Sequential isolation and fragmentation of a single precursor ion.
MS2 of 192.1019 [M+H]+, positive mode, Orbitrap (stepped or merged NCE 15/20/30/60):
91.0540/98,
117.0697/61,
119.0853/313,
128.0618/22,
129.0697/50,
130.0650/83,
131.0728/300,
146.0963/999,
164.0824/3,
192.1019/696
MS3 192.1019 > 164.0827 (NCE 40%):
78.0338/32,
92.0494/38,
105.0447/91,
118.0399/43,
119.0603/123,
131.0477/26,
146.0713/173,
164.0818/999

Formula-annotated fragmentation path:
C11H14NO2+ -(CH2N)-> C10H12O2+
1. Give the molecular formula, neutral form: C11H13NO2
2. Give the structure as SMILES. Cc1cccc2c1CCNC2C(=O)O
